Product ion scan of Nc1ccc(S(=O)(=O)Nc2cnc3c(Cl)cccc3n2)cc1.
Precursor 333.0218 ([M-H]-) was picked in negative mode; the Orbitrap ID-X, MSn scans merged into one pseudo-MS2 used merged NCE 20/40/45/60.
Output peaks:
65.014 <3>
113.014 <8>
115.030 <4>
117.046 <14>
140.025 <31>
151.007 <16>
176.002 <67>
177.009 <3>
178.017 <38>
206.072 <3>
242.048 <15>
333.020 <100>
